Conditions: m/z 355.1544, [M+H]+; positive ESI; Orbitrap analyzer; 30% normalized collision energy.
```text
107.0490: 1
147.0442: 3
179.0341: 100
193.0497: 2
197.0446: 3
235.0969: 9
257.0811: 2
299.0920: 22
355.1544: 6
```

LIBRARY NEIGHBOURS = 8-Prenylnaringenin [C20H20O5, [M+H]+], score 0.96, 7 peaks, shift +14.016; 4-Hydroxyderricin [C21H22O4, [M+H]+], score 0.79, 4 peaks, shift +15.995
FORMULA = C21H22O5
FRAGMENTS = 299.0920 C17H15O5+; 235.0969 C13H15O4+; 179.0341 C9H7O4+
CLASS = Phenylpropanoids and polyketides > Flavonoids > Flavans
NP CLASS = Shikimates and Phenylpropanoids / Flavonoids
SMILES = COc1cc(O)c(CC=C(C)C)c2c1C(=O)CC(c1ccc(O)cc1)O2
NAME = Isoxanthohumol(Sophora)
